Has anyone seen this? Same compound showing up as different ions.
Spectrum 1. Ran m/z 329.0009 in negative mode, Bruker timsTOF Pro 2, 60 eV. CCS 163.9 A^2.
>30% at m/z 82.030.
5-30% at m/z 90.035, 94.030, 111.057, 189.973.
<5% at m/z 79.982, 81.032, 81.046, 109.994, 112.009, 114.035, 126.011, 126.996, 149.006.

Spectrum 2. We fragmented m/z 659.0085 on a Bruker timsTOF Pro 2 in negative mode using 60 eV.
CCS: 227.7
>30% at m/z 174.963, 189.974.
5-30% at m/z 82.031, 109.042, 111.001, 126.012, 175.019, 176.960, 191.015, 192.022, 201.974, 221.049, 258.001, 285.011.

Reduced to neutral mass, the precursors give 330.0082 from 329.0009 as [M-H]-; 330.0079 from 659.0085 as [2M-H]-.
Question: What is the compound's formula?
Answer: C12H11ClN2O5S
Question: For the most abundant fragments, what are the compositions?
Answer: from the [M-H]- precursor, 189.973 C6H5ClNO2S-, 111.057 C5H7N2O-, 94.030 C5H4NO-, 82.030 C4H4NO-, 79.982 H2NO2S-
Question: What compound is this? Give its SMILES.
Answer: Cc1cc(CNS(=O)(=O)c2cc(Cl)cc(C(=O)O)c2)no1
